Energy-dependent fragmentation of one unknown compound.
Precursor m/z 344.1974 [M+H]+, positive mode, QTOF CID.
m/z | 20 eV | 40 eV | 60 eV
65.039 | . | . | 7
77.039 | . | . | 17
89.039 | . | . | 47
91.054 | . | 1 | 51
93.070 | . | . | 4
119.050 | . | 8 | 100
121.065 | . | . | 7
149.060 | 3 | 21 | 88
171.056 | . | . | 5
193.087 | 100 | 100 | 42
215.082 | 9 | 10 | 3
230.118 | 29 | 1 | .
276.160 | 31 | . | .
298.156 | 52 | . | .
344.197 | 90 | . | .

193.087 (C11H13O3+) rules the low-energy spectrum, and 119.050 (C8H7O+) rules the high-energy one.
Question: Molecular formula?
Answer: C19H25N3O3
Question: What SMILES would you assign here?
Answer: CCOCc1cc(C(=O)N2CCCC(n3ccnc3)C2)ccc1OC
Question: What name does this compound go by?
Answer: 1-[3-(ethoxymethyl)-4-methoxybenzoyl]-3-(1H-imidazol-1-yl)piperidine
